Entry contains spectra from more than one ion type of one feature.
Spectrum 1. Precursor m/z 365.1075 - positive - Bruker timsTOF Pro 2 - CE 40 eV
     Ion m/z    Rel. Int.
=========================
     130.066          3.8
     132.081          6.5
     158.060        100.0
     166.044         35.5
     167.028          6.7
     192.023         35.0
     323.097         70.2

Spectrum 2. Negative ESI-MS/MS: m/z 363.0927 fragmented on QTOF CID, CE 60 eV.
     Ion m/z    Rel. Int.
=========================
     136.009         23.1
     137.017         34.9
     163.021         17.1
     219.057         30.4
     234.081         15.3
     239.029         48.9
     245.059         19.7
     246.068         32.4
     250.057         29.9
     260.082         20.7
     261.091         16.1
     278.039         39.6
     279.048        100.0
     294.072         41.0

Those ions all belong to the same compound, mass 364.1002 from 365.1075 as [M+H]+; 364.1000 from 363.0927 as [M-H]-.
formula	C19H16N4O2S
fragments	from the [M-H]- precursor, 294.072 C16H12N3OS-
smiles	CC(=O)Nc1nc2ccc(NC(=O)c3cn(C)c4ccccc34)cc2s1
